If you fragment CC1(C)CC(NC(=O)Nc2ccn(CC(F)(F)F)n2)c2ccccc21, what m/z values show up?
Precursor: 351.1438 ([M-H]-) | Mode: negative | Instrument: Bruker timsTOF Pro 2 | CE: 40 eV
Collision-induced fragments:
76.019;8, 80.050;6, 81.034;61, 96.026;100, 104.025;2, 116.031;22, 124.030;24, 142.065;2, 144.037;3, 164.042;34
CCS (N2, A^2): 190.8
